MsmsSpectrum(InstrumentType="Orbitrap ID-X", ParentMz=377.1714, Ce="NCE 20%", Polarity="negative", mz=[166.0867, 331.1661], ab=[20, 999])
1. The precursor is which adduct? [M+HCOO]-
2. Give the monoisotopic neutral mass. 332.1736
3. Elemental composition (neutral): C18H24N2O4
4. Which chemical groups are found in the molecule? ester; amide; methoxy; benzene ring
5. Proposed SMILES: c1(C(=O)OC)ccc(NC(=O)CNC(=O)C2CCCCC2)c(C)c1
